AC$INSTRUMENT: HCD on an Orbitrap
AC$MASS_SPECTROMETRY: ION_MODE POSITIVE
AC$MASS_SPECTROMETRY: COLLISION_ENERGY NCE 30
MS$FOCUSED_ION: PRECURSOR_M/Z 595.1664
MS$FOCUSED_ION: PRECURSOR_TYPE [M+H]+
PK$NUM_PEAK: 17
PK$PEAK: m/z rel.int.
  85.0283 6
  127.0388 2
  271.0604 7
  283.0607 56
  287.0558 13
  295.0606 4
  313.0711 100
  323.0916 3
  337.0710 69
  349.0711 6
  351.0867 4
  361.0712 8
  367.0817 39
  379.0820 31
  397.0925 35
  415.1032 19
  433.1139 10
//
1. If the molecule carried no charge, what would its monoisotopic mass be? 594.1585
2. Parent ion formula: C27H31O15+
3. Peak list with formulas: 415.1032 C21H19O9+; 397.0925 C21H17O8+; 379.0820 C21H15O7+; 367.0817 C20H15O7+; 337.0710 C19H13O6+; 313.0711 C17H13O6+; 287.0558 C15H11O6+; 283.0607 C16H11O5+
4. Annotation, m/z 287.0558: C15H11O6+
5. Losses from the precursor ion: C6H12O6 (a hexose) to 415.1032
6. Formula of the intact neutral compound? C27H30O15
7. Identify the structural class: Flavonoid glycosides
8. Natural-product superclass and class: Shikimates and Phenylpropanoids > Flavonoids > Flavones
9. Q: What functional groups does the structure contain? phenol, alcohol, glycoside, benzene ring
10. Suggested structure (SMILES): C1(O)C(O)C(CO)OC(c2c(O)cc(O)c3c(=O)cc(-c4ccc(O)cc4)oc23)C1OC1OC(CO)C(O)C(O)C1O
